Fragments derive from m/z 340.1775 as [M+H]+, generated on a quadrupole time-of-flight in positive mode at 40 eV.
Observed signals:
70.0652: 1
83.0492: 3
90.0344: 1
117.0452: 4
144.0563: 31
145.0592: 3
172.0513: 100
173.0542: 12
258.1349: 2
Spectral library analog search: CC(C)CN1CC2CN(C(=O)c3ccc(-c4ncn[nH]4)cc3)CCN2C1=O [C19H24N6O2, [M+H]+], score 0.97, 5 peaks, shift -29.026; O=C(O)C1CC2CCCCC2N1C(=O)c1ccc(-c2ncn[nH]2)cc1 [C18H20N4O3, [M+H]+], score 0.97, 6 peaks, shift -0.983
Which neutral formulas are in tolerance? C10H23ClFN9O (+1.2 ppm), C18H21N5O2 (+2.1 ppm), C13H22ClN9 (+4.6 ppm), C15H25N5O2S (-7.9 ppm); 33 CHNOPSFCl formulas within 10 ppm
State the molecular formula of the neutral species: C18H21N5O2
Proposed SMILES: CC1CC1C(=O)NC1CCN(C(=O)c2ccc(-c3ncn[nH]3)cc2)C1
Compound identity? 2-methyl-N-{1-[4-(1H-1,2,4-triazol-5-yl)benzoyl]pyrrolidin-3-yl}cyclopropane-1-carboxamide
